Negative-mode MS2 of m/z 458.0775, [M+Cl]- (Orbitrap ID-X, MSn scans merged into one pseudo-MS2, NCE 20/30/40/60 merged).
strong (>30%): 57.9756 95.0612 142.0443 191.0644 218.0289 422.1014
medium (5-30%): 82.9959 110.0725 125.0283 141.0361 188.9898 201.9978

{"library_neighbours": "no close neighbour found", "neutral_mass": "423.1087", "candidate_formulas": "C20H22ClNO7 (-0.9 ppm), C16H27Cl2N5S2 (-0.9 ppm), C19H22FN3O3S2 (-1.3 ppm), C15H19F2N3O9 (-2.0 ppm), C19H25ClF3NS2 (+2.8 ppm); 103 CHNOPSFCl formulas within 5 ppm", "formula": "C19H22FN3O3S2", "neutral_losses": "ClH (hydrogen chloride) to 422.1014", "rdbe": "10", "smiles": "C(C)Oc1ccc(S(=O)(=O)NCC(c2ccsc2)n2nc(C)cc2C)cc1F"}
